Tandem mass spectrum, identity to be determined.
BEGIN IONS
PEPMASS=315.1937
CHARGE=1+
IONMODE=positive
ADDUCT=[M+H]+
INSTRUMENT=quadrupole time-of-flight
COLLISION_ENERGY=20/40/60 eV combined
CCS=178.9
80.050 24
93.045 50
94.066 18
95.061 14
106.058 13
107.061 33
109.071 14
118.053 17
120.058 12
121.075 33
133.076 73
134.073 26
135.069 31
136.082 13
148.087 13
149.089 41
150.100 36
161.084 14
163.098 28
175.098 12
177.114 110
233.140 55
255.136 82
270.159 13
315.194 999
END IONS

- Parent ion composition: C16H23N6O+
- Assignment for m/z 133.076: C8H9N2+
- Molecular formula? C16H22N6O
- 2D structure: Cn1cc(C2(C)CN(c3cc(NC4CC4)ncn3)CCO2)cn1
- Identified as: N-cyclopropyl-6-[2-methyl-2-(1-methyl-1H-pyrazol-4-yl)morpholin-4-yl]pyrimidin-4-amine
